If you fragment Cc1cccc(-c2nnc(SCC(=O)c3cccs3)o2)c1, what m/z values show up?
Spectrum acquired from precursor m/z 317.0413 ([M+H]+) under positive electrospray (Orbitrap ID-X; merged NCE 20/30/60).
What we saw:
mzs: [317.042,173.071,159.055,128.983,119.060,119.049,117.070,117.057,110.990,109.065,97.010,91.054]
intensities: [58.7,25.8,100.0,10.6,14.9,32.9,12.1,29.4,61.4,31.1,17.2,80.3]
